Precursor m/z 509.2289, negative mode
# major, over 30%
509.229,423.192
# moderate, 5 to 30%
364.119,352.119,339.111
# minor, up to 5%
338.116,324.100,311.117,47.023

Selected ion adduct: [M-H]-. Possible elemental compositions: C25H39F4O2PS (+3.4 ppm), C29H30N6O3 (-3.5 ppm), C27H39ClO7 (-4.4 ppm); 143 CHNOPSFCl formulas within 5 ppm. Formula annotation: C29H30N6O3. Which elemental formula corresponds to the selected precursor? C29H29N6O3-. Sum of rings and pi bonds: 18. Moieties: carboxylic acid, tertiary amine, aniline nitrogen, benzene ring, piperazine, imidazole. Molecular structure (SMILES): CN1CCN(c2ccc3nc(-c4ccc5nc(-c6cccc(OCCCC(=O)O)c6)[nH]c5c4)[nH]c3c2)CC1. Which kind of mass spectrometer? Orbitrap ID-X, MSn scans merged into one pseudo-MS2. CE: merged NCE 20/30/40/60.
